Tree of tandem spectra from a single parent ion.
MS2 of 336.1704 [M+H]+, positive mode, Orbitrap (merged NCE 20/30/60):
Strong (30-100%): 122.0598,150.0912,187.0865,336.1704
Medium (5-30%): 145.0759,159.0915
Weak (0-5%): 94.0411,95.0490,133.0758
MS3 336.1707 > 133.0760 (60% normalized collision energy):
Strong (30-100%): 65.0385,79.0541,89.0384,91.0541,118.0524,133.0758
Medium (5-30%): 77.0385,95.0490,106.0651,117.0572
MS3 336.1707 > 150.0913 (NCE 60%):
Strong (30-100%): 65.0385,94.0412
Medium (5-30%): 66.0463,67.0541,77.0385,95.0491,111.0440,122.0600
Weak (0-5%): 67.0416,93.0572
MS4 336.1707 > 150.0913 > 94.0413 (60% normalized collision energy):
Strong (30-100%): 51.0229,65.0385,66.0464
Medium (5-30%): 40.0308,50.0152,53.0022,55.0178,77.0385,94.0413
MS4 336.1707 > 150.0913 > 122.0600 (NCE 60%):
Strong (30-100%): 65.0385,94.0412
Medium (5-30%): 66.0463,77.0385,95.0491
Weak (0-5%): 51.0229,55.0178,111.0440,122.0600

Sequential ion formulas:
C20H22N3O2+ -(C12H13NO2)-> C8H9N2+
C20H22N3O2+ -(C11H10N2O)-> C9H12NO+ -(C3H6N)-> C6H6O+
C20H22N3O2+ -(C11H10N2O)-> C9H12NO+ -(C2H4)-> C7H8NO+
Q: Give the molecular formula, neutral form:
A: C20H21N3O2
Q: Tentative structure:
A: N1(c2ccc(OCC)cc2)CC(c2nc3ccc(C)cc3[nH]2)CC1=O
